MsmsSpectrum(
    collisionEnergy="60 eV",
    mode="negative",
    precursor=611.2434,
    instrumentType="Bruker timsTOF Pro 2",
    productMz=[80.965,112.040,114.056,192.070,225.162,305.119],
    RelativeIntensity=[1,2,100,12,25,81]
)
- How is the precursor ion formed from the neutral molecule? [2M-H]-
- Assigned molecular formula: C12H22N2O5S
- Tentative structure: CC1(C)CC(NS(=O)(=O)N2CCCC2C(=O)O)CCO1
